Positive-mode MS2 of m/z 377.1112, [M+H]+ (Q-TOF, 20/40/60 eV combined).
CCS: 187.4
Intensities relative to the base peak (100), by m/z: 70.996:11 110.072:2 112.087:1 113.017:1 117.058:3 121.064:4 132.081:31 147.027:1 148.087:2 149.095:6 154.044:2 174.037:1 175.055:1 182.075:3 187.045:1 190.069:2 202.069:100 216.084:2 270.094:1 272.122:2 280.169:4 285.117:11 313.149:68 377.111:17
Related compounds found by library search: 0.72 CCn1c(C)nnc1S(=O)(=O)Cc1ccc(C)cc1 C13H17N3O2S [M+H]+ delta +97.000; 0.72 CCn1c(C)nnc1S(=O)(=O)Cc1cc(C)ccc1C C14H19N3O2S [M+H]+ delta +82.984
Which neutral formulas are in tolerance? C17H20N4O2S2 (+3.1 ppm), C13H17F5N2O5 (-4.9 ppm), C12H12F4N8O2 (+5.3 ppm); 142 CHNOPSFCl formulas within 10 ppm
Composition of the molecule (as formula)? C17H20N4O2S2
Rings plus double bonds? 10
Substructure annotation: sulfone; benzene ring; thiazole
Deduced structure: CCc1ccc(-c2nc(CS(=O)(=O)c3nnc(C)n3CC)cs2)cc1
